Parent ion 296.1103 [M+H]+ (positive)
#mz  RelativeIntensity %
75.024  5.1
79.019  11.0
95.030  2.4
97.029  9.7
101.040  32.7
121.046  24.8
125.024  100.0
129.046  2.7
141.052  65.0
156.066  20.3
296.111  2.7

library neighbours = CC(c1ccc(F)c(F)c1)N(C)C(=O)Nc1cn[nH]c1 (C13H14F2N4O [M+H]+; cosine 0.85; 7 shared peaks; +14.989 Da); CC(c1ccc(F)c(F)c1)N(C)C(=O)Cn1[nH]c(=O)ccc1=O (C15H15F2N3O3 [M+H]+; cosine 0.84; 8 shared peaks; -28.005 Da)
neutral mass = 295.1020
formula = C15H15F2NO3
smiles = c1cc(C(=O)O)oc1CN(C)C(C)c1cc(F)ccc1F
instrument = Bruker timsTOF Pro 2
collision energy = stepped 20/40/60 eV
ccs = 163.7
